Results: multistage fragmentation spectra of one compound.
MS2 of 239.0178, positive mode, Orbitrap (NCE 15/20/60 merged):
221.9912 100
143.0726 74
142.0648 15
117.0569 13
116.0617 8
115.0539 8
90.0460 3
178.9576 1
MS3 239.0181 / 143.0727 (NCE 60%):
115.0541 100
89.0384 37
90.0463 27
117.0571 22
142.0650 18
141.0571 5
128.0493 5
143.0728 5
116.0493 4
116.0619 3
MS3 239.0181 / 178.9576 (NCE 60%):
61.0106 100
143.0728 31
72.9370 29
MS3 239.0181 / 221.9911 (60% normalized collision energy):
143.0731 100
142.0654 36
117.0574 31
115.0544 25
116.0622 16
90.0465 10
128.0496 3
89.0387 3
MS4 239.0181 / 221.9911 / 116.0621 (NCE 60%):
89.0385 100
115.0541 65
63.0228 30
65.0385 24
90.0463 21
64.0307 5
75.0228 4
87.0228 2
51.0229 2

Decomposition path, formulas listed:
C10H12BrN2+, minus BrH3N gives C10H9N+
C10H12BrN2+, minus H3N gives C10H9BrN+
Q: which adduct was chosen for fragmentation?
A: [M+H]+
Q: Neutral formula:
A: C10H11BrN2
Q: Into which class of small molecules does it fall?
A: Indoles and derivatives
Q: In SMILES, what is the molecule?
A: [nH]1cc(CCN)c2ccc(Br)cc12
Q: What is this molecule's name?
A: 2-(6-bromo-1H-indol-3-yl)ethanamine
